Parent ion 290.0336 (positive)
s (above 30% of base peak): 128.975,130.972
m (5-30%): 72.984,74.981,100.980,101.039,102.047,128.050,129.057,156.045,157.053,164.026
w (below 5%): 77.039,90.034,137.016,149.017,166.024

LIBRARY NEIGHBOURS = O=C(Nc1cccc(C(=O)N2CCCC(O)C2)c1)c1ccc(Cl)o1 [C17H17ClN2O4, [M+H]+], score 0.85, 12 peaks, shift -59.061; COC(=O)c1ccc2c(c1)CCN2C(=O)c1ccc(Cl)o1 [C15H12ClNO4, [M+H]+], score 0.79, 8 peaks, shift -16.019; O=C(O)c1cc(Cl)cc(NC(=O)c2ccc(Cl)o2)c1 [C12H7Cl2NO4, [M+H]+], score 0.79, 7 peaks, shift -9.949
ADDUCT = [M+H]+
FORMULA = C13H8ClN3O3
FRAGMENTS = 157.053 C10H7NO+, 128.975 C5H2ClO2+, 72.984 C3H2Cl+
SMILES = O=C(Nc1cccc(-c2nnco2)c1)c1ccc(Cl)o1
INSTRUMENT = Bruker timsTOF Pro 2
COLLISION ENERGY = 60 eV
CCS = 167.1
